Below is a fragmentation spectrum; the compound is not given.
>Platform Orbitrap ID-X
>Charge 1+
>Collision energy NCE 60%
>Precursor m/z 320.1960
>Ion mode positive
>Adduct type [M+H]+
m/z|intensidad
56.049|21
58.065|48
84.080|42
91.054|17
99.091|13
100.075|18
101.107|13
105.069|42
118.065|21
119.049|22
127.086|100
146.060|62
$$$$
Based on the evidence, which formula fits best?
C17H25N3O3
What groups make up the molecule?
amide, methoxy, urea, benzene ring
Structural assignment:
COCc1ccccc1CNC(=O)N1CCCN(C(C)=O)CC1
